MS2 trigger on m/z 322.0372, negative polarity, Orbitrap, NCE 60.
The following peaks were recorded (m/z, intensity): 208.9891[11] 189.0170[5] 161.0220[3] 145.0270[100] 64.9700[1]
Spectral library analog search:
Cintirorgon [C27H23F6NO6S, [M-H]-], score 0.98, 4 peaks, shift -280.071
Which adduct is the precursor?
[M-H]-
Exact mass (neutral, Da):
323.0439
Candidate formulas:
C12H12F3NO4S (+1.7 ppm), C8H16Cl2FN3O5 (-1.9 ppm), C13H6ClN9 (+3.1 ppm); 39 CHNOPSFCl formulas within 5 ppm
What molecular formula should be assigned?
C12H12F3NO4S
Which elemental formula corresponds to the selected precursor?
C12H11F3NO4S-
Structure, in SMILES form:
O=C(O)C1CCCN1S(=O)(=O)c1cccc(C(F)(F)F)c1
